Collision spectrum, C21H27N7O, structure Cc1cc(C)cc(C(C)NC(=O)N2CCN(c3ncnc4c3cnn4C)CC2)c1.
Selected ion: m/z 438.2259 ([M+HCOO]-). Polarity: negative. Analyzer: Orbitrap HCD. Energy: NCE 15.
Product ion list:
    44.9977|100
    217.1200|10 (C10H13N6-)
    392.2203|10 (C21H26N7O-)
